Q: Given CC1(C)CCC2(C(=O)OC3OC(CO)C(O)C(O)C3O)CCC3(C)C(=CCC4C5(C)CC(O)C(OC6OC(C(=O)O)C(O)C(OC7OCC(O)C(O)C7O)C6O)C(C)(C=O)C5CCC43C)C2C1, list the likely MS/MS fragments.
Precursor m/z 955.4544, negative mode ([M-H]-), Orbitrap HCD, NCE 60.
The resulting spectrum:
High	59.013 [C2H3O2-] / 71.013 [C3H3O2-] / 85.029 [C4H5O2-] / 89.024 [C3H5O3-] / 95.013 [C5H3O2-] / 99.008 [C4H3O3-] / 113.024 [C5H5O3-] / 467.316 / 485.326 [C30H45O5-]
Mid	72.992 [C2HO3-] / 75.008 [C2H3O3-] / 83.013 [C4H3O2-] / 101.024 [C4H5O3-] / 111.008 [C5H3O3-] / 139.003 / 439.320
